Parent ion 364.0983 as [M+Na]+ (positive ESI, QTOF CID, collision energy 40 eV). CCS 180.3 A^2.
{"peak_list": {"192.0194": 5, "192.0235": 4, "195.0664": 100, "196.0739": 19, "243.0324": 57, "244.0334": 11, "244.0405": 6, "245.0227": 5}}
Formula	C19H19NO3S
Smiles	c1(OC)cccc(CS(=O)Cc2nc(-c3ccccc3)oc2C)c1
